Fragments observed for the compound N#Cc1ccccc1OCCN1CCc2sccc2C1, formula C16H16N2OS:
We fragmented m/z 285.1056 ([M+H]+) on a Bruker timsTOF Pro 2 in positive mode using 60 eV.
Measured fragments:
146.0605   100 C9H8NO+ / 120.0448   94 C7H6NO+ / 91.0544   88 C7H7+ / 102.0339   55 C7H4N+ / 77.0393   27 C6H5+ / 119.0496   16 C8H7O+ / 118.0651   16 C8H8N+ / 116.0500   15 C8H6N+
CCS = 162.5
